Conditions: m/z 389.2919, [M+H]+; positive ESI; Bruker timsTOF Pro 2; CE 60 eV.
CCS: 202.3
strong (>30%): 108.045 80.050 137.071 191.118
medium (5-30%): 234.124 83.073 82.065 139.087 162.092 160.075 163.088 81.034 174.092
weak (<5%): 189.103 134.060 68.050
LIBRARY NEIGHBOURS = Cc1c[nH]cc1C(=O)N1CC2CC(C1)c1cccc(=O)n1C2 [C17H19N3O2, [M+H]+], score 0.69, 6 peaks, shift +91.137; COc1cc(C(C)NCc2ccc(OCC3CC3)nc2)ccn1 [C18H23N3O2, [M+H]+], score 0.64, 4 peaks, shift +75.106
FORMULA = C22H36N4O2
FRAGMENTS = 234.124 C12H16N3O2+, 191.118 C11H15N2O+, 139.087 C7H11N2O+, 137.071 C7H9N2O+, 108.045 C6H6NO+, 83.073 C5H9N+, 82.065 C5H8N+, 80.050 C5H6N+
RDBE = 7
SMILES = CC(C)(C)Oc1cccc(CN2CCC(NC(=O)NC3CCCCC3)CC2)n1
